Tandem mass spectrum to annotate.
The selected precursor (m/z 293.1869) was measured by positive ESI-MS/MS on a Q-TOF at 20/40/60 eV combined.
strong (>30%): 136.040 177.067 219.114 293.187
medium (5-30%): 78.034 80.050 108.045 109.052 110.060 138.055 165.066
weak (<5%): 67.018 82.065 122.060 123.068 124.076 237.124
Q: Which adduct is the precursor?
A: [M+H]+
Q: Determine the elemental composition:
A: C16H24N2O3
Q: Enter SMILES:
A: CC(C)COC1CCN(C(=O)c2ccn(C)c(=O)c2)CC1
